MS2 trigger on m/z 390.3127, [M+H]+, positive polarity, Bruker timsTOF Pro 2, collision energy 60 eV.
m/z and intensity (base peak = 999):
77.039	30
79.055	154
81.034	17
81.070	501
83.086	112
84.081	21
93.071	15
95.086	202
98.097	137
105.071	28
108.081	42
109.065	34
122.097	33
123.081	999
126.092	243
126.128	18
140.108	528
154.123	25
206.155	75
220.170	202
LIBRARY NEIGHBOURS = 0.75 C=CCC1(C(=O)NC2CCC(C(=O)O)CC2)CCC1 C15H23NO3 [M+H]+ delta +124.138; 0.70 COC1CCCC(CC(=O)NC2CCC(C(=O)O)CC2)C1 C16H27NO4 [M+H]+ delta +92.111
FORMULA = C23H39N3O2
SMILES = CN(C)C1CCCC(C(=O)NC2CCC(NC(=O)C=C3CCCCC3)CC2)C1
NAME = 3-(dimethylamino)-N-[(1r,4r)-4-(2-cyclohexylideneacetamido)cyclohexyl]cyclohexane-1-carboxamide
